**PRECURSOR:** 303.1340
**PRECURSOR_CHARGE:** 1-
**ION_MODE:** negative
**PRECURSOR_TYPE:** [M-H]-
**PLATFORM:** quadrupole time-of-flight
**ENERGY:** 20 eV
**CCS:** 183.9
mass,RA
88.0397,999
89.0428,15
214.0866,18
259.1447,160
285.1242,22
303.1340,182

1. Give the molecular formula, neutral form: C16H20N2O4
2. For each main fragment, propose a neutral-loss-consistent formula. 259.1447 C15H19N2O2-; 88.0397 C3H6NO2-
3. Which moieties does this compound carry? carboxylic acid, amide, lactam, benzene ring
4. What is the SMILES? Cc1ccc(N2CCC(C(=O)N(C)CC(=O)O)C2=O)cc1C
